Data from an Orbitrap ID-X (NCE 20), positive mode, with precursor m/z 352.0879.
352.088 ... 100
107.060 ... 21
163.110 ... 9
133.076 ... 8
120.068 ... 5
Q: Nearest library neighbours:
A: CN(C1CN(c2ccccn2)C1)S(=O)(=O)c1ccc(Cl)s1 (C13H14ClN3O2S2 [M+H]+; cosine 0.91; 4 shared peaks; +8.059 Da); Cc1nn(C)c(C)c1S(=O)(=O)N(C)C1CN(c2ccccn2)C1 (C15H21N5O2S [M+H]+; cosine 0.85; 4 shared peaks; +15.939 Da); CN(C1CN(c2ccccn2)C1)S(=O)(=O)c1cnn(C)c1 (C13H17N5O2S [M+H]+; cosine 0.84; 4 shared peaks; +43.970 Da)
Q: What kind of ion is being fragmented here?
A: [M+H]+
Q: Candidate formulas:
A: C16H18ClN3O2S (-0.6 ppm), C12H8F3N9O (+0.7 ppm), C12H16F3N5S2 (+2.0 ppm), C11H21ClF2NO5P (-2.2 ppm), C11H13ClF3N7O (-4.5 ppm); 52 CHNOPSFCl formulas within 5 ppm
Q: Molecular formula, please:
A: C16H18ClN3O2S
Q: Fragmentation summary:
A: 163.110 C9H13N3+, 133.076 C8H9N2+, 107.060 C6H7N2+
Q: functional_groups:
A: sulfonamide, benzene ring, pyridine, aryl chloride
Q: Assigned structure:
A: Cc1c(Cl)cccc1S(=O)(=O)N(C)C1CN(c2ccccn2)C1
Q: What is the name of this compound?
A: 3-chloro-N,2-dimethyl-N-[1-(pyridin-2-yl)azetidin-3-yl]benzene-1-sulfonamide
